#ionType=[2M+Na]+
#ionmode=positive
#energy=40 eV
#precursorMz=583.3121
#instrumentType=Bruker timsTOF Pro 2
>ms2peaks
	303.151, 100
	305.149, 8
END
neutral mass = 280.1609
formula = C15H24N2OS
